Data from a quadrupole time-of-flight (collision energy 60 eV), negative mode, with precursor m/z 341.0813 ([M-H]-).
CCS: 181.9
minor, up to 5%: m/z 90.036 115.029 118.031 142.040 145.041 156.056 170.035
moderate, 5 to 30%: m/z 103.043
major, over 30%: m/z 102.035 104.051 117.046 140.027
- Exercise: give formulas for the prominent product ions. 140.027 C7H7ClN-, 117.046 C7H5N2-, 104.051 C7H6N-, 103.043 C7H5N-, 102.035 C7H4N-
- For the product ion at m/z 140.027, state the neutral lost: C10H7N3O2
- Which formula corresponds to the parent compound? C17H15ClN4O2
- What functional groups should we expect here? amide, benzene ring, pyridine, pyrazole, aryl chloride
- Name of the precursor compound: N-(2-chloro-4-methylphenyl)-2-({pyrazolo[1,5-a]pyridin-3-yl}formamido)acetamide
- Give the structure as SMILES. n1cc(C(=O)NCC(=O)Nc2ccc(C)cc2Cl)c2ccccn12
